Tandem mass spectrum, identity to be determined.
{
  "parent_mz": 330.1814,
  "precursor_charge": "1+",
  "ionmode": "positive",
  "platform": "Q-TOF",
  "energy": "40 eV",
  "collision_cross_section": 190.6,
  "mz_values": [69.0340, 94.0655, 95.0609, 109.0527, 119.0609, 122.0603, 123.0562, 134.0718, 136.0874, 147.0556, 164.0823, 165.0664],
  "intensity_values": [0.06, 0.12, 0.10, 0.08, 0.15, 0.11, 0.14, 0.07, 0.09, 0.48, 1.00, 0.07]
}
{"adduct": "[M+H]+", "formula": "C18H23N3O3", "groups": "amide; benzene ring", "smiles": "CC(C)(C)CC(=O)Nc1ccc(OCc2noc(C3CC3)n2)cc1"}
